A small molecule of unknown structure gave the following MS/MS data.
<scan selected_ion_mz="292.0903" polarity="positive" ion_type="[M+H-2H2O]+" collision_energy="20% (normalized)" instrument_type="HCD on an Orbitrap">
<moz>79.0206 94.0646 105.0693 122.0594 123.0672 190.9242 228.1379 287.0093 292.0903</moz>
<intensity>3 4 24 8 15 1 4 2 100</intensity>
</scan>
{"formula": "C17H17N3O2S", "groups": "amide, alcohol, benzene ring, thiazole", "smiles": "Cn1cccc1C(O)CNC(=O)c1csc(-c2ccccc2)n1"}
